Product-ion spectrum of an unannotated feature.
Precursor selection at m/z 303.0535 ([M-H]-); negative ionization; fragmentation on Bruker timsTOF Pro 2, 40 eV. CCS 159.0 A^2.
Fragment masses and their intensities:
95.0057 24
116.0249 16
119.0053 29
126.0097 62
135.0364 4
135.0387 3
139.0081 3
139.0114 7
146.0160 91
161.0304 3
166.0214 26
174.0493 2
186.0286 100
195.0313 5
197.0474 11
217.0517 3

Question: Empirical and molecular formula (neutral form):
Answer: C11H11F3N4OS
Question: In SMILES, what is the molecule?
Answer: CSCC(=O)NCc1nnc2ccc(C(F)(F)F)cn12
